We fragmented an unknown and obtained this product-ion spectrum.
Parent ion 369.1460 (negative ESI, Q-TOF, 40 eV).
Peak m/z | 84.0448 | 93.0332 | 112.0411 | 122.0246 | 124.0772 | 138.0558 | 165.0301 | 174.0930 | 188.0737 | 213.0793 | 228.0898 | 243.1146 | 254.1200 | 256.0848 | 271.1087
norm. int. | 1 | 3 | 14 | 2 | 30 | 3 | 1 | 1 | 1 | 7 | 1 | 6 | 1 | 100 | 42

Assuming [M-H]-, subtracting the adduct gives 369.1460 + 1.0073 = 370.1533 Da for the neutral.
My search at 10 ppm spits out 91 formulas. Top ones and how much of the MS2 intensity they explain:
C20H22N2O5 +1.1 ppm, 100%
C18H24F2N2O2S +1.7 ppm, 100%
C12H26N4O7S +2.9 ppm, 98%
C13H25ClF2N6S +4.0 ppm, 100%
Result: C20H22N2O5 (+1.1 ppm, RDBE 11). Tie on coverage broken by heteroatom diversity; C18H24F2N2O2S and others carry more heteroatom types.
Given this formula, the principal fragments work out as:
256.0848 C14H12N2O3-, loss of C6H9O2
243.1146 C14H15N2O2-, loss of C6H6O3
124.0772 C7H10NO-, loss of C13H11NO4
112.0411 C5H6NO2-, loss of C15H15NO3
93.0332 C6H5O-, loss of C14H16N2O4
Annotated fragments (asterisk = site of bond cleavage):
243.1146 *CN(C)C(=O)C1CC(=O)N(Cc2ccccc2)C1
124.0772 *c1cc(CN(*)C)oc1C
112.0411 *C(=O)C1CC(=O)N(*)C1
93.0332 *Cc1cc(*)c(C)o1
Identified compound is 5-{[1-(1-benzyl-5-oxopyrrolidin-3-yl)-N-methylformamido]methyl}-2-methylfuran-3-carboxylic acid; C20H22N2O5; Cc1oc(CN(C)C(=O)C2CC(=O)N(Cc3ccccc3)C2)cc1C(=O)O
